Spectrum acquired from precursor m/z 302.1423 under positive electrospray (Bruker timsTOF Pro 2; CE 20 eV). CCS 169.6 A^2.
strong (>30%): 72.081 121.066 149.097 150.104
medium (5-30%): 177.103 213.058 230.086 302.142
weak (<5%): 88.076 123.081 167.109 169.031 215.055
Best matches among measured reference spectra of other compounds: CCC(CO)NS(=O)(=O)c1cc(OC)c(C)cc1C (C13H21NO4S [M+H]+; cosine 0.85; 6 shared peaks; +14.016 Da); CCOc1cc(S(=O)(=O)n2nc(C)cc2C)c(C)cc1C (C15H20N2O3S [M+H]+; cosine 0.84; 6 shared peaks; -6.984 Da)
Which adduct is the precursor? [M+H]+
What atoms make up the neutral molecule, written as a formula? C14H23NO4S
Annotate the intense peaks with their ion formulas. 150.104 C10H14O+; 149.097 C10H13O+; 121.066 C8H9O+
Number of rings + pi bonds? 4
So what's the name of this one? 5-ethoxy-N-(1-hydroxybutan-2-yl)-2,4-dimethylbenzene-1-sulfonamide
Q: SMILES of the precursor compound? CCOc1cc(S(=O)(=O)NC(CC)CO)c(C)cc1C
